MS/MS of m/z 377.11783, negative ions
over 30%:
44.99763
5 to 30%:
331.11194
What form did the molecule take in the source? [M+HCOO]-
From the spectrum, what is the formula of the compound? C17H20N2O3S
Main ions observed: 331.11194 C17H19N2O3S-
Neutral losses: CH2O2 (formic acid from the adduct) to 331.11194
Inferred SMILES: Cc1csc(C(=O)NCC2CCN(C(=O)c3ccoc3)CC2)c1
Which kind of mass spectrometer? Orbitrap ID-X
Energy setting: NCE 15
